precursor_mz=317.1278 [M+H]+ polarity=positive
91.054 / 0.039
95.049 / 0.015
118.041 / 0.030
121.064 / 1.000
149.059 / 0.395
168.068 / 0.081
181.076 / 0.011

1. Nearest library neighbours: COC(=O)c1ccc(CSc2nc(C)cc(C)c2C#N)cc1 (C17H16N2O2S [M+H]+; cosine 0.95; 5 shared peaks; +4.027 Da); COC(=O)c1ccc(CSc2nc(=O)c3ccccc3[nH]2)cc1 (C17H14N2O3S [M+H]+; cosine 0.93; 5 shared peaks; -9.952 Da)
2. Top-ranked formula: C20H16N2O2
3. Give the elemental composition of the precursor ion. C20H17N2O2+
4. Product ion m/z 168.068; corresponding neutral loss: C9H9O2
5. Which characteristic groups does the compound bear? ester; benzene ring; imidazole
6. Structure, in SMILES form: CC(=O)Oc1ccc(Cn2cnc3cc4ccccc4cc32)cc1
7. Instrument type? Orbitrap ID-X
8. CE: NCE 60%
